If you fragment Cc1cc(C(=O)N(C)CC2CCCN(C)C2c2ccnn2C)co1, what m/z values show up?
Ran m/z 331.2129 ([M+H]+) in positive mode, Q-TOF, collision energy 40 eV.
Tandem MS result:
MAJOR (over 30%): [110.0971 [C7H12N+] 109.0291 [C6H5O2+]]
MODERATE (5 to 30%): [272.1765 [C16H22N3O+] 192.1507 [C11H18N3+] 161.1084 [C10H13N2+] 135.0927 [C8H11N2+] 97.0894 [C6H11N+] 96.0814 [C6H10N+] 95.0623 [C5H7N2+]]
MINOR (up to 5%): [149.1082 [C9H13N2+] 133.0771 [C8H9N2+] 108.0815 [C7H10N+]]
Ion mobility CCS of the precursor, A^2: 181.7
